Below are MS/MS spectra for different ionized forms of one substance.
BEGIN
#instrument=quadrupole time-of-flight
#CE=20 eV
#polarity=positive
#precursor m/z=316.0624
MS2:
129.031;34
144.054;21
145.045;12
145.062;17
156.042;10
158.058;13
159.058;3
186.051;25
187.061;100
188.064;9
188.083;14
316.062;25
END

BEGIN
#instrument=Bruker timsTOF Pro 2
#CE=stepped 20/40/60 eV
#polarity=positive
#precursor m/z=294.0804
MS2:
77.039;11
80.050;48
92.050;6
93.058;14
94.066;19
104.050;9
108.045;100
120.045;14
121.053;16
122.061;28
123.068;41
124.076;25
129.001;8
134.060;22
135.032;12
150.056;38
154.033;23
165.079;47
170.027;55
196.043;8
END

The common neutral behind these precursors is 293.0732 from 316.0624 as [M+Na]+; 293.0731 from 294.0804 as [M+H]+.
Which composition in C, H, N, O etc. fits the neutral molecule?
C14H15NO4S
Identify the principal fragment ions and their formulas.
from the [M+Na]+ precursor, 187.061 C9H10NNaO2+; 186.051 C9H9NNaO2+; 158.058 C8H9NNaO+; 156.042 C8H7NNaO+; 129.031 C7H6NaO+
Common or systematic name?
N-(2-methoxyphenyl)-2-[(2-methylfuran-3-yl)sulfinyl]acetamide
SMILES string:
COc1ccccc1NC(=O)CS(=O)c1ccoc1C
